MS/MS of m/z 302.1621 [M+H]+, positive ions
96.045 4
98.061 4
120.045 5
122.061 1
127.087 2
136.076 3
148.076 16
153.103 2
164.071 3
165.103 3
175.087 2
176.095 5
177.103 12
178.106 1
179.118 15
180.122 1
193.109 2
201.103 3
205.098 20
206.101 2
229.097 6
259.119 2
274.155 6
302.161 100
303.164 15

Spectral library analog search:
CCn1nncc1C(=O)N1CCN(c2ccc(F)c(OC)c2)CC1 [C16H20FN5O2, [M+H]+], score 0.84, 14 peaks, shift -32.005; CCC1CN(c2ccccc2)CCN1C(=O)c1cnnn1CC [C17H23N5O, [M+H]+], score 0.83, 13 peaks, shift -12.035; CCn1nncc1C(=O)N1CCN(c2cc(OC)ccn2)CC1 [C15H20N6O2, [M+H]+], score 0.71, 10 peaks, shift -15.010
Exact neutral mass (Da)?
301.1539
MolecularFormula:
C15H19N5O2
Structural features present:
amide, phenol, aniline nitrogen, benzene ring, piperazine
Predicted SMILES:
CCn1nncc1C(=O)N1CCN(c2ccccc2O)CC1
Which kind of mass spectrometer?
Bruker timsTOF Pro 2
Energy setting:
20 eV
Collision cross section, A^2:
176.6
